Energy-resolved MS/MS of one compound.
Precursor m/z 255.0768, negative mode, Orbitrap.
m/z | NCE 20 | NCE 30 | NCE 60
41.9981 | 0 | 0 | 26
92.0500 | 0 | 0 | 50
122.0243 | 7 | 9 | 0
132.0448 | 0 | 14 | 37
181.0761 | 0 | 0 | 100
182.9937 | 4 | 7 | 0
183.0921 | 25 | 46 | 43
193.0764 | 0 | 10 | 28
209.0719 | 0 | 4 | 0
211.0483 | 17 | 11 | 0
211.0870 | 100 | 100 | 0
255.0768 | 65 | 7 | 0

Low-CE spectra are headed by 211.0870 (C13H11N2O-); high-CE spectra are headed by 181.0761 (C12H9N2-).
Q: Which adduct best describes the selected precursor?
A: [M-H]-
Q: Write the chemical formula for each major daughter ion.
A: 211.0870 C13H11N2O-, 193.0764 C13H9N2-, 183.0921 C12H11N2-, 181.0761 C12H9N2-, 132.0448 C8H6NO-, 92.0500 C6H6N-, 41.9981 CNO-
Q: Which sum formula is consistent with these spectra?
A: C14H12N2O3
Q: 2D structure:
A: Cc1cccc(C(=O)O)c1NC(=O)c1ccncc1
